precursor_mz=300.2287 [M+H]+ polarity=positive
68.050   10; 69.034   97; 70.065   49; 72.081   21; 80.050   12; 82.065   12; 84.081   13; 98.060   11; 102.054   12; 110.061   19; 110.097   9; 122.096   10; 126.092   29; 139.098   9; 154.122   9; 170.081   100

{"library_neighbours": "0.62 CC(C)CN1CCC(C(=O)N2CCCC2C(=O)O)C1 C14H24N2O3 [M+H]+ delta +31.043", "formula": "C15H29N3O3", "fragments": "170.081 C8H12NO3+; 126.092 C7H12NO+; 110.061 C6H8NO+; 102.054 C4H8NO2+; 84.081 C5H10N+; 72.081 C4H10N+; 70.065 C4H8N+; 69.034 C4H5O+", "groups": "carboxylic acid; amide; tertiary amine; pyrrolidine", "smiles": "CC(C)CN1CCC(C(=O)N(CCN(C)C)CC(=O)O)C1", "instrument": "Bruker timsTOF Pro 2", "collision_energy": "60 eV", "ccs": "171.8"}
